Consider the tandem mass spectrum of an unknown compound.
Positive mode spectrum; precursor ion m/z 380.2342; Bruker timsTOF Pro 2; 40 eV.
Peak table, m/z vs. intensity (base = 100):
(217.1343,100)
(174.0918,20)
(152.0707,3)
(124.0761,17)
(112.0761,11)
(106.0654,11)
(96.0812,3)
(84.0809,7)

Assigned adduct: [M+H]+. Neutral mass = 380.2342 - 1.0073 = 379.2269 Da.
Q: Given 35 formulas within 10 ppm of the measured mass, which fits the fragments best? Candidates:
C20H30FN3O3 -0.5 ppm, 100%
C23H29N3O2 +2.5 ppm, 100%
C18H30ClN7 +4.8 ppm, 72%
C20H33N3O2S -6.4 ppm, 100%
C16H26FN9O +6.6 ppm, 98%
Rather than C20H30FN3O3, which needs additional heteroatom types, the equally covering C23H29N3O2 is selected (+2.5 ppm, RDBE 11).
How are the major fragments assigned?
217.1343 C13H17N2O+, loss of C10H13NO
174.0918 C11H12NO+, loss of C12H18N2O
124.0761 C7H10NO+, loss of C16H20N2O
112.0761 C6H10NO+, loss of C17H20N2O
106.0654 C7H8N+, loss of C16H22N2O2
Bond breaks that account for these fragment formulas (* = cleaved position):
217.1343 *CN1CCCC(C(=O)Nc2ccccc2)C1
174.0918 *CC(=O)N(c1ccccc1)C(C)C
112.0761 *C(=O)C1CCCN(*)C1
Compound: CC(C)N(C(=O)CN1CCCC(C(=O)Nc2ccccc2)C1)c1ccccc1; Formula: C23H29N3O2
